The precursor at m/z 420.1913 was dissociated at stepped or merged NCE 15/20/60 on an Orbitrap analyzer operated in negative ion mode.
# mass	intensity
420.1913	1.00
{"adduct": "[M+Cl]-", "neutral_mass": "385.2226", "candidate_formulas": "C14H27F4N7O (+1.5 ppm), C18H31N3O6 (+1.6 ppm), C19H27N7O2 (-1.9 ppm); 26 CHNOPSFCl formulas within 5 ppm", "formula": "C19H27N7O2", "precursor_ion": "C19H27ClN7O2-"}
